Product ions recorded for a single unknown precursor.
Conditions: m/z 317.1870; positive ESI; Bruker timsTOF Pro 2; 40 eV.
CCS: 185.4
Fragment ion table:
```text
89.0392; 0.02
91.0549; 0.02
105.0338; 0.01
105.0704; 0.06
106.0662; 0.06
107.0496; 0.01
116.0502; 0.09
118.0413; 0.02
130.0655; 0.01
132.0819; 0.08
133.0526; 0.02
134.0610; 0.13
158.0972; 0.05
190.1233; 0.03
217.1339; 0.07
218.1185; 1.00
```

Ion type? [M+H]+
Monoisotopic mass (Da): 316.1787
Composition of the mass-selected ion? C18H25N2O3+
Major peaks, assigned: 218.1185 C13H16NO2+; 217.1339 C13H17N2O+; 134.0610 C8H8NO+; 132.0819 C9H10N+; 116.0502 C8H6N+
Deduce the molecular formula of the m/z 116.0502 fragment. C8H6N+
Going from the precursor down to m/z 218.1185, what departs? C5H9NO
Which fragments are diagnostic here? 91.0549 = benzyl/tropylium
What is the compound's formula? C18H24N2O3
What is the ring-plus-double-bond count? 8
Functional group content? amide; benzene ring; morpholine
Give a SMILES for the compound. CC(C)(C)C(=O)NCc1ccc(C(=O)N2C3COCC2C3)cc1
